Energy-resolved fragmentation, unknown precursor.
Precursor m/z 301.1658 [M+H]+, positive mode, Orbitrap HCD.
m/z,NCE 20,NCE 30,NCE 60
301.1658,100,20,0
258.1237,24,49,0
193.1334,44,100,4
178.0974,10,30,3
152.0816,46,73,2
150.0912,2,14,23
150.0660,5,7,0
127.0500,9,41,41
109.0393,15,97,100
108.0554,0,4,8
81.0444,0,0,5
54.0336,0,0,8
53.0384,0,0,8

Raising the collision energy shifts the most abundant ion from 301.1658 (C16H21N4O2+) to 109.0393 (C5H5N2O+).
Give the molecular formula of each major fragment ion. 258.1237 C14H16N3O2+, 193.1334 C11H17N2O+, 178.0974 C9H12N3O+, 152.0816 C7H10N3O+, 150.0912 C9H12NO+, 109.0393 C5H5N2O+. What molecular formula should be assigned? C16H20N4O2. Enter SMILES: COc1cccc(N2CCN(C(=O)c3[nH]ncc3C)CC2)c1.
